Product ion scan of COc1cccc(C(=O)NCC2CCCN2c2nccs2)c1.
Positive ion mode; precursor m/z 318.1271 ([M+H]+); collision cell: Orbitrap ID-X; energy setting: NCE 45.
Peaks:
strong (>30%): 113.0165 135.0439 167.0638
medium (5-30%): 318.1283
weak (<5%): 107.0488 125.0595 139.0324
